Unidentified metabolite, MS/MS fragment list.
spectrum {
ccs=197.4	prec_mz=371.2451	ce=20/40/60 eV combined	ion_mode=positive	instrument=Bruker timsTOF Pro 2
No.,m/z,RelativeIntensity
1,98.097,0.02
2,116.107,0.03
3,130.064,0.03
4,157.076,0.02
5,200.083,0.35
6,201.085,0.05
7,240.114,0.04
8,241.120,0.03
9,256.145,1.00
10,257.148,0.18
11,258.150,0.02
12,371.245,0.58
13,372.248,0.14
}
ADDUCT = [M+H]+
FORMULA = C21H30N4O2
NAME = N-(3-tert-butyl-4-methyl-1-phenyl-1H-pyrazol-5-yl)-4-hydroxy-4-methylpiperidine-1-carboxamide
SMILES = Cc1c(C(C)(C)C)nn(-c2ccccc2)c1NC(=O)N1CCC(C)(O)CC1
